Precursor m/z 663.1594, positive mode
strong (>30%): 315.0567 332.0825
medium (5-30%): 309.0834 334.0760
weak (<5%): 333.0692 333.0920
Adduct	[2M+H]+
Formula	C13H18ClN3O3S
Groups	sulfonamide; urea; benzene ring; pyrrolidine; aryl chloride
Smiles	Cc1cc(Cl)ccc1S(=O)(=O)NCC1CCN(C(N)=O)C1
Name	3-[(4-chloro-2-methylbenzenesulfonamido)methyl]pyrrolidine-1-carboxamide
Instrument	Bruker timsTOF Pro 2
Collision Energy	40 eV
Ccs	243.8
